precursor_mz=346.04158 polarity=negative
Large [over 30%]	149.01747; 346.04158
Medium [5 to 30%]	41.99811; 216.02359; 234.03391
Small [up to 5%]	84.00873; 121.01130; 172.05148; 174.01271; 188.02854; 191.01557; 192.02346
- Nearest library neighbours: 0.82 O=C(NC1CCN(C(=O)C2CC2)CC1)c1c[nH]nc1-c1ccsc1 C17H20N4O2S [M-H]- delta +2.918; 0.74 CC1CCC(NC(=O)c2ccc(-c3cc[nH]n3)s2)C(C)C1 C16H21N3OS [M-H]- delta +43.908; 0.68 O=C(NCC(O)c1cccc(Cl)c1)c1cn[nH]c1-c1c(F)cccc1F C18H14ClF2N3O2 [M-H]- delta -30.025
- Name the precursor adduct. [M-H]-
- What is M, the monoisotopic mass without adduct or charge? 347.0495
- Determine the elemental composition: C16H14ClN3O2S
- Exercise: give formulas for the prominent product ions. 234.03391 C10H8N3O2S-; 216.02359 C10H6N3OS-; 149.01747 C7H5N2S-
- Best-matching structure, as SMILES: O=C(NCC(O)c1cccc(Cl)c1)c1cn[nH]c1-c1ccsc1
- Instrument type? Orbitrap ID-X
- Which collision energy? stepped or merged NCE 20/45/60
